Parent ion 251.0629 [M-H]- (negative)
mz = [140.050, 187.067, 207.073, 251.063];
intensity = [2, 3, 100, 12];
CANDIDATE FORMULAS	C9H17ClN2O2S (+1.0 ppm), C17H13Cl (-1.6 ppm), C12H10F2N2O2 (-3.4 ppm), C7H13FN4O3S (+3.7 ppm); 8 CHNOPSFCl formulas within 5 ppm
FORMULA	C12H10F2N2O2
RDBE	8
NAME	5-(difluoromethyl)-1-(2-methylphenyl)-1H-pyrazole-4-carboxylic acid
SMILES	Cc1ccccc1-n1ncc(C(=O)O)c1C(F)F
INSTRUMENT	Orbitrap ID-X
COLLISION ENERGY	NCE 15
